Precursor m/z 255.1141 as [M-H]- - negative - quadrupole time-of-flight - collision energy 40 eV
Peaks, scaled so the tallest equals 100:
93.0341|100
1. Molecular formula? C15H16N2O2
2. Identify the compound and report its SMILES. O=C(CCCOc1ccccc1)Nc1ccncc1
